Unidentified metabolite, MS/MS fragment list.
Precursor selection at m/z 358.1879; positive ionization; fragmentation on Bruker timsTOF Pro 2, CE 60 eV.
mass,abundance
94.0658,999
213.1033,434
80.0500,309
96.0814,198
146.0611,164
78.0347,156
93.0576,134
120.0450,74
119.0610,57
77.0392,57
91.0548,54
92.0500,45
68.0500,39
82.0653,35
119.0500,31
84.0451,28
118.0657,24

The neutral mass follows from [M+H]+ as 358.1879 - 1.0073 = 357.1806 Da.
Note: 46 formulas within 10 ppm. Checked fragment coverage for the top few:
C18H23N5O3 +1.5 ppm, 100%
C15H24FN5O4 -1.7 ppm, 100%
C16H28N3O4P -3.1 ppm, 100%
Rather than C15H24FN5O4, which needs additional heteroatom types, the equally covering C18H23N5O3 is selected (+1.5 ppm, RDBE 10).
Fragment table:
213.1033 C13H13N2O+, loss of C5H11N3O2
146.0611 C9H8NO+, loss of C9H16N4O2
96.0814 C6H10N+, loss of C12H14N4O3
94.0658 C6H8N+, loss of C12H16N4O3
93.0576 C6H7N+, loss of C12H17N4O3
80.0500 C5H6N+, loss of C13H18N4O3
78.0347 C5H4N+, loss of C13H20N4O3
Fragment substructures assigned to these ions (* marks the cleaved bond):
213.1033 *C1CC(*)N(CCOc2ccccc2C#N)C1
146.0611 *CCOc1ccccc1C#N
Structure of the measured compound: 2-{2-[(2S,4S)-2-(4-ethyl-5-oxo-4,5-dihydro-1H-1,2,4-triazol-3-yl)-4-methoxypyrrolidin-1-yl]ethoxy}benzonitrile, C18H23N5O3, CCn1c(C2CC(OC)CN2CCOc2ccccc2C#N)n[nH]c1=O.
Note: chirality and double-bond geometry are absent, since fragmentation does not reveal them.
